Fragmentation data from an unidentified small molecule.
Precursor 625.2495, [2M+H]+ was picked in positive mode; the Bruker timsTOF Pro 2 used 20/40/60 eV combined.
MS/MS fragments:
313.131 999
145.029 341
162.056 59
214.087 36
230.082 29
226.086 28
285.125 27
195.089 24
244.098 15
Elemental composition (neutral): C16H16N4O3
Please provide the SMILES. O=C(c1cc2ccccc2o1)N1CCC(O)(Cn2ccnn2)C1
